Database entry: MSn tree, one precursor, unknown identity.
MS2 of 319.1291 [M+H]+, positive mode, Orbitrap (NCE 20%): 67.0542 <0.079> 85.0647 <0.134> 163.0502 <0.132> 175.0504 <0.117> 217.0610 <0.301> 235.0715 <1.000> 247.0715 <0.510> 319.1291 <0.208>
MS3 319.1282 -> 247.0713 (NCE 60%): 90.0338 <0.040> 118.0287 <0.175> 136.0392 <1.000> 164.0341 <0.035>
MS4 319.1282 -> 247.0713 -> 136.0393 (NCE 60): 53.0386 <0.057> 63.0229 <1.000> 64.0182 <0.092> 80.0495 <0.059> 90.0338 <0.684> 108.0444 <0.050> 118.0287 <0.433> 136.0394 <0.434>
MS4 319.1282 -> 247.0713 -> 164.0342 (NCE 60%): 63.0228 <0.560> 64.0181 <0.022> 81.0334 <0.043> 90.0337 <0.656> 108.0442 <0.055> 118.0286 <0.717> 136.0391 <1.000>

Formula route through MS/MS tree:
C16H19N2O5+ -(C4H8O)-> C12H11N2O4+ -(C5H5NO2)-> C7H6NO2+
Question: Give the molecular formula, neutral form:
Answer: C16H18N2O5
Question: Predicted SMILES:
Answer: n1ccc2occc2c1C(=O)N(CCC(=O)O)C1CCOCC1
